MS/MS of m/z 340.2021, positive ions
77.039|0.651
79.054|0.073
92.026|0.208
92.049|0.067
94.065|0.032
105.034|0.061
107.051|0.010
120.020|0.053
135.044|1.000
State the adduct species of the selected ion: [M+H]+
From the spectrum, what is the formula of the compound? C20H25N3O2
What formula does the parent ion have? C20H26N3O2+
Identify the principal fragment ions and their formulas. 135.044 C8H7O2+, 105.034 C7H5O+, 94.065 C6H8N+, 92.049 C6H6N+, 79.054 C6H7+, 77.039 C6H5+
What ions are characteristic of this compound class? 135.044 = methylenedioxybenzyl or methoxybenzoyl, 105.034 = benzoyl, 77.039 = phenyl
Tentative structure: COc1ccccc1C(=O)N1CCC(CN(C)Cc2cccnc2)C1
Instrument: Bruker timsTOF Pro 2
CE: 60 eV
CCS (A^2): 173.3
